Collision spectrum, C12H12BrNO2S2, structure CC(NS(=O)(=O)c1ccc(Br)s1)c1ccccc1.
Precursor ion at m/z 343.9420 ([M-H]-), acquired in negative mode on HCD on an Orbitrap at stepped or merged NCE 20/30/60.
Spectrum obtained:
343.9410:72 264.0147:53 160.9066:14 118.0656:13 94.9833:4 80.9801:100 78.9186:45 63.9621:8
